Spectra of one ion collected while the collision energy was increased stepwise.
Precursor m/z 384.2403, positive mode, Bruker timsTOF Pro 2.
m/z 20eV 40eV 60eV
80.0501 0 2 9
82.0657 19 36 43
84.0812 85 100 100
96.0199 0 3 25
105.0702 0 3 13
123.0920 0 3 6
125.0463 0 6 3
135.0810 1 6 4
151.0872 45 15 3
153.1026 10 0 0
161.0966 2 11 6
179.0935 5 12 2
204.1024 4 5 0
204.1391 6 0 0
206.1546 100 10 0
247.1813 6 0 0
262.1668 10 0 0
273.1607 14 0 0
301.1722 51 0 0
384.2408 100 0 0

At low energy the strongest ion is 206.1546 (C13H20NO+), but at high energy 84.0812 (C5H10N+) outgrows it.
ADDUCT	[M+H]+
FORMULA	C21H29N5O2
SMILES	Cc1ccc(OC2CCN(C(=O)c3cn(C4CCNCC4)nn3)CC2)cc1C
NAME	4-(3,4-dimethylphenoxy)-1-[1-(piperidin-4-yl)-1H-1,2,3-triazole-4-carbonyl]piperidine
